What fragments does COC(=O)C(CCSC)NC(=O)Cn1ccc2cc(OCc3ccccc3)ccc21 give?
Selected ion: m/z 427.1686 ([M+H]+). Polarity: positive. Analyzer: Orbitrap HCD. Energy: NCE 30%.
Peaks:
91.0541:33 146.0599:4 228.0891:4 236.1067:100 289.1180:5 319.1439:20 379.1649:2
